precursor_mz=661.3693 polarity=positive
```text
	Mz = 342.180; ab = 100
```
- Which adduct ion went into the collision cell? [2M+Na]+
- From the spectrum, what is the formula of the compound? C17H25N3O3
- Can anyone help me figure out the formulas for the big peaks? 342.180 C17H25N3NaO3+
- Instrument: Bruker timsTOF Pro 2
- Collision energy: 20/40/60 eV combined
- CCS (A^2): 267.6
